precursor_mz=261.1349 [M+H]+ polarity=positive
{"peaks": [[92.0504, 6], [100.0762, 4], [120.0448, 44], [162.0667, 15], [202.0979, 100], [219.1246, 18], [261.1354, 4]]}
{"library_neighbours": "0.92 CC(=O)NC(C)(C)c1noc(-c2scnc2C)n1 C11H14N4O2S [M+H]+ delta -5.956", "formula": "C13H16N4O2", "fragments": "219.1246 C11H15N4O+, 202.0979 C11H12N3O+, 162.0667 C8H8N3O+, 100.0762 C5H10NO+, 92.0504 C6H6N+", "groups": "amide; pyridine", "name": "N-{2-[5-(6-methylpyridin-3-yl)-1,2,4-oxadiazol-3-yl]propan-2-yl}acetamide", "smiles": "c1(C(C)(C)NC(C)=O)noc(-c2ccc(C)nc2)n1", "instrument": "Bruker timsTOF Pro 2", "collision_energy": "20 eV", "ccs": "160.7"}
